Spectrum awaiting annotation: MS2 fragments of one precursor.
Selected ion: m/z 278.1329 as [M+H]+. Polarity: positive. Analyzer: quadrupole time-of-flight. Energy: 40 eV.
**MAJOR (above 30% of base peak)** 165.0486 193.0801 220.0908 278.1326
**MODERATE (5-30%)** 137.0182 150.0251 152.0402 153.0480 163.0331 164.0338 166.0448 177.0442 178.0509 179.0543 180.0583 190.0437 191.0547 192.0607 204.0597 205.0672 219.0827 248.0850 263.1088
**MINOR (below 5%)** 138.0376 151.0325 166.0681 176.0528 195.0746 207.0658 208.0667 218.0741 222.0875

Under [M+H]+, neutral M equals 278.1329 - 1.0073 = 277.1256 Da.
Q: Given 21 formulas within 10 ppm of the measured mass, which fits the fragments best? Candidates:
C14H19N3OS +2.7 ppm, 86%
C12H21FNO3P +4.7 ppm, 70%
C11H17F2N3O3 +6.6 ppm, 73%
C7H16FN9S +8.2 ppm, 82%
Chosen: C14H19N3OS. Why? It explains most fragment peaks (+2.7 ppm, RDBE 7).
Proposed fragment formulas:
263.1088 C13H17N3OS+, loss of a methyl radical (CH3)
220.0908 C11H14N3S+, loss of C3H6O
192.0607 C9H10N3S+, loss of C5H10O
190.0437 C9H8N3S+, loss of C5H12O
165.0486 C8H9N2S+, loss of C6H11NO
Result: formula C14H19N3OS, SMILES CCc1cc2c(N3CC(C)OC(C)C3)ncnc2s1
